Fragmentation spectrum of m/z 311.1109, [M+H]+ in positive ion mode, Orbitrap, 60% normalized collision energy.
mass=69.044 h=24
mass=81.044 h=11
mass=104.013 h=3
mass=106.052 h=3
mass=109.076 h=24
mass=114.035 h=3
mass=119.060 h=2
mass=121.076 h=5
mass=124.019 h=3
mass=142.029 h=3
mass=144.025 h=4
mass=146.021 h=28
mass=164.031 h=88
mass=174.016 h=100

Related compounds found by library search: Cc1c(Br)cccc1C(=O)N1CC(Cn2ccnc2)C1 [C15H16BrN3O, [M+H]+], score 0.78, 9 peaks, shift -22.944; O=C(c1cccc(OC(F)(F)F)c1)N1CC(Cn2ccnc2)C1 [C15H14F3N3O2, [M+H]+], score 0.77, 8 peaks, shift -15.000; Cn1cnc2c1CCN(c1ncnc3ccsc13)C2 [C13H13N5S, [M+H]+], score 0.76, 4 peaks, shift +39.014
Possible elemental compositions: C14H13F3N4O (-1.7 ppm), C10H19ClN4O5 (-2.5 ppm), C19H18O2S (+2.8 ppm), C11H19F5O2S (+3.3 ppm), C11H22N2O4S2 (+4.9 ppm); 23 CHNOPSFCl formulas within 5 ppm
What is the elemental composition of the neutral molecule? C14H13F3N4O
Interpreted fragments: 174.016 C7H3F3NO+; 146.021 C6H3F3N+; 121.076 C7H9N2+; 109.076 C6H9N2+; 106.052 C6H6N2+; 104.013 C6H2NO+; 81.044 C4H5N2+; 69.044 C3H5N2+
Give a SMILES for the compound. O=C(c1ccc(C(F)(F)F)nc1)N1CC(Cn2ccnc2)C1
